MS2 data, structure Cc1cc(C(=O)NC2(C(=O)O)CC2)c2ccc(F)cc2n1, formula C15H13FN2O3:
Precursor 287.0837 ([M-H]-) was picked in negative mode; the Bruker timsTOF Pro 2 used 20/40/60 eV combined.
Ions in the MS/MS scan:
[140.050; 0.110 "C10H6N-" | 160.057; 1.000 "C10H7FN-" | 174.072; 0.104 | 186.059; 0.041 | 187.068; 0.054 "C11H8FN2-" | 200.076; 0.053 "C12H9FN2-" | 212.075; 0.021 | 213.047; 0.077 "C12H6FN2O-" | 213.083; 0.117 "C13H10FN2-" | 214.055; 0.198 "C12H7FN2O-" | 215.099; 0.130 "C13H12FN2-" | 223.088; 0.021 "C14H11N2O-" | 228.071; 0.042 "C13H9FN2O-" | 243.095; 0.161 "C14H12FN2O-" | 287.085; 0.615 "C15H12FN2O3-"]
CCS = 169.7
